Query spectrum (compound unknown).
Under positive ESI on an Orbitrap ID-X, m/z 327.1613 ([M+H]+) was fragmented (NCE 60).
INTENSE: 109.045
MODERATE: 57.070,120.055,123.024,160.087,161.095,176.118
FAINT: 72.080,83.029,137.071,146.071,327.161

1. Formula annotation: C18H19FN4O
2. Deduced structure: O=C(NCc1ccccc1F)c1ccc2nc(C(C)(C)C)cn2n1
